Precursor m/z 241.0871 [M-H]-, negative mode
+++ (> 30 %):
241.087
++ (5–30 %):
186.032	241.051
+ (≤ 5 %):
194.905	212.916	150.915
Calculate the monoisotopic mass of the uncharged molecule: 242.0943. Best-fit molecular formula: C15H14O3. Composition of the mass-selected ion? C15H13O3-. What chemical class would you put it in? Naphthoquinones. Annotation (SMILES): CC(C)=CCC1=C(O)c2ccccc2C(=O)C1=O. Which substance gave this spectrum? lapachol. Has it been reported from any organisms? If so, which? Tabebuia rosea, Handroanthus impetiginosus, Tectona grandis and 16 more. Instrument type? Orbitrap ID-X. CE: NCE 20.
